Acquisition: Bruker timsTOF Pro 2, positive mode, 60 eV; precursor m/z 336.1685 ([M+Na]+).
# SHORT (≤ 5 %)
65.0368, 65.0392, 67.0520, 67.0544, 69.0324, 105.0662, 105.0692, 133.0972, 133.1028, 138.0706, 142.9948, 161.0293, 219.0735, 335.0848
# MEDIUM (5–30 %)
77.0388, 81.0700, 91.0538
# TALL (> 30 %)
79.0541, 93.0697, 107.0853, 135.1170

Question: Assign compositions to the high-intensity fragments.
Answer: 135.1170 C10H15+, 107.0853 C8H11+, 93.0697 C7H9+
Question: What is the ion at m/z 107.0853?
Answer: C8H11+
Question: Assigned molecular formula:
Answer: C18H23N3O2
Question: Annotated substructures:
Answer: amide, nitrile
Question: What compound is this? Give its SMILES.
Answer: Cc1ocnc1C(=O)N(CCC#N)C12CC3CC(CC(C3)C1)C2
